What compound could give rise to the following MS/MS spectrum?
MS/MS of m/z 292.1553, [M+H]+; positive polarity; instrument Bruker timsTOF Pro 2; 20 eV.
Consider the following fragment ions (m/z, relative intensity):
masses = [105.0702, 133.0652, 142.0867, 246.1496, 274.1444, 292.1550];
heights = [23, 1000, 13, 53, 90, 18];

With [M+H]+ as the ion type, we get M = 292.1553 - 1.0073 = 291.1480.
The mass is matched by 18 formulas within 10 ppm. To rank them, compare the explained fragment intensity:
C16H21NO4 +3.3 ppm, 100%
C14H18FN5O -5.2 ppm, 87%
C14H23F2NOS +4.1 ppm, 10%
C11H22ClN5O2 +6.3 ppm, 9%
C11H19F2N5O2 -9.1 ppm, 8%
The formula C16H21NO4 best accounts for the observed fragments, at +3.3 ppm and RDBE 7.
With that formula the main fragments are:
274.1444 C16H20NO3+, loss of water (H2O)
246.1496 C15H20NO2+, loss of formic acid (or H2O + CO) (CH2O2)
133.0652 C9H9O+, loss of C7H13NO3
Substructure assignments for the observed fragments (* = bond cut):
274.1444 *C(=O)C1(CNC(=O)c2ccccc2CC)CCOCC1
246.1496 *C1(CNC(=O)c2ccccc2CC)CCOCC1
133.0652 *C(=O)c1ccccc1CC
This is 4-{[(2-ethylphenyl)formamido]methyl}oxane-4-carboxylic acid (C16H21NO4): CCc1ccccc1C(=O)NCC1(C(=O)O)CCOCC1
Similar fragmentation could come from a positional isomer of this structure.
